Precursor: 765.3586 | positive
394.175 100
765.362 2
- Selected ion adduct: [2M+Na]+
- Elemental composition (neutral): C20H25N3O4
- What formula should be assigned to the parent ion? C40H50N6NaO8+
- MS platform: Bruker timsTOF Pro 2
- CE: 20/40/60 eV combined
- Collision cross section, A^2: 271.1
